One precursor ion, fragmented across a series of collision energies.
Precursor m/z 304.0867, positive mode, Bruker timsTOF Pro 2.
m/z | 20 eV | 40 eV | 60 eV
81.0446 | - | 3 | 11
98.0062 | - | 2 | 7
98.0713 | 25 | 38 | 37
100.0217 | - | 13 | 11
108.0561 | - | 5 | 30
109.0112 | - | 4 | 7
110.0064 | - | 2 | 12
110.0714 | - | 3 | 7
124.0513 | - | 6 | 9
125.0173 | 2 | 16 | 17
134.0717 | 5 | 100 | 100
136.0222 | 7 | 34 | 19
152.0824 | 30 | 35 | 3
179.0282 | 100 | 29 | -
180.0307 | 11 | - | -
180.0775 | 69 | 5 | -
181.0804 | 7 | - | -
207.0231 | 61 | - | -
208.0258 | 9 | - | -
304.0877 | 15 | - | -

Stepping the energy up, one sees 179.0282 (C8H7N2OS+) lose its lead to 134.0717 (C7H8N3+).
- Ionized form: [M+H]+
- Candidate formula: C13H13N5O2S
- Predicted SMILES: Cn1ccc(NC(=O)CCc2nc(-c3ccsc3)no2)n1
